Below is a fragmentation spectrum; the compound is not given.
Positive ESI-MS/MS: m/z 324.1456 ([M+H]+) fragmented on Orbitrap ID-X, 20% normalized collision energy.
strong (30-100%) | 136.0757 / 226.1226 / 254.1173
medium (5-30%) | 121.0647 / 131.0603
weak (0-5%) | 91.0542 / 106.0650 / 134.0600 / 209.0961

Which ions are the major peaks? 254.1173 C16H16NO2+; 226.1226 C15H16NO+; 136.0757 C8H10NO+
Propose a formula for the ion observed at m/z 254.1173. C16H16NO2+
Best-fit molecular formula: C17H17N5O2
What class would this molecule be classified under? Phenylacetamides
Which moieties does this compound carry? amide, phenol, benzene ring
Report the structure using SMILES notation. O=C(NCCc1ccc(O)cc1)C(c1ccccc1)n1cnnn1
